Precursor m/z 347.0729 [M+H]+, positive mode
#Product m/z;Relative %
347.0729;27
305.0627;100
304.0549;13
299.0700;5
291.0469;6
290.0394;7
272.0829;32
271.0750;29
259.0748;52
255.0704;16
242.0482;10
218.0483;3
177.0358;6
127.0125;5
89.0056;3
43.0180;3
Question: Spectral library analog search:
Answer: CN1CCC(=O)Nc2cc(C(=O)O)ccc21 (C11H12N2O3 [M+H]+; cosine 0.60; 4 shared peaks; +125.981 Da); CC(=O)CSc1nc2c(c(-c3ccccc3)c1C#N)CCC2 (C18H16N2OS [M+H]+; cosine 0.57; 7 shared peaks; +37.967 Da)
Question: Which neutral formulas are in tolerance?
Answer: C16H15ClN4OS (+0.3 ppm), C9H6F4N10O (-1.7 ppm), C19H8F2N4O (-2.9 ppm), C19H13F3OS (+4.9 ppm); 61 CHNOPSFCl formulas within 5 ppm
Question: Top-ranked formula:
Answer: C16H15ClN4OS
Question: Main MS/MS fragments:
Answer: 305.0627 C14H14ClN4S+; 291.0469 C13H12ClN4S+; 259.0748 C13H12ClN4+; 255.0704 C13H11N4S+; 242.0482 C13H9ClN3+; 43.0180 C2H3O+
Question: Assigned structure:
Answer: CC(=O)CSc1nnc(C)c2c(C)n(-c3ccccc3Cl)nc12
Question: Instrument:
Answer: Orbitrap ID-X
Question: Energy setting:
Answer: NCE 45
